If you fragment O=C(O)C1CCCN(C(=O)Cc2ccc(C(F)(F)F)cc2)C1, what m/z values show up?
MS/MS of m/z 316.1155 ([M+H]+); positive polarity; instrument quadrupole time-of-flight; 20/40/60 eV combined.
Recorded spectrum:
84.082 (59, C5H10N+), 109.045 (27), 112.076 (87, C6H10NO+), 119.030 (3), 130.087 (26, C6H12NO2+), 139.036 (3, C8H5F2+), 159.042 (100, C8H6F3+), 270.111 (31, C14H15F3NO+), 298.106 (41, C15H15F3NO2+), 316.117 (58, C15H17F3NO3+)
Collision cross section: 169.1
